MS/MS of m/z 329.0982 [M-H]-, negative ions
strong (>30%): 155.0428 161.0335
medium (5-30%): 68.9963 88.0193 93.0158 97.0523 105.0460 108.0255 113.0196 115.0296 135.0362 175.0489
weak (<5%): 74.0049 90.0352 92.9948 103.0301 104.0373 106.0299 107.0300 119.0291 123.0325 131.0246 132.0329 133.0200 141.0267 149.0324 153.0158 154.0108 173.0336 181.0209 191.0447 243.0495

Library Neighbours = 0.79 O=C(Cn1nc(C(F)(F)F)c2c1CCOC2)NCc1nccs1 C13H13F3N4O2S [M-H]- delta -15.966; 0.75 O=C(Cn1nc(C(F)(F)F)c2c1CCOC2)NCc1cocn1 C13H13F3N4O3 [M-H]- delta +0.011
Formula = C12H13F3N6O2
Fragments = 161.0335 C6H4F3N2-; 155.0428 C7H5F2N2-; 105.0460 C6H5N2-
Smiles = Cn1cnnc1NC(=O)Cn1nc(C(F)(F)F)c2c1CCOC2
Instrument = Bruker timsTOF Pro 2
Collision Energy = 60 eV
Ccs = 171.4
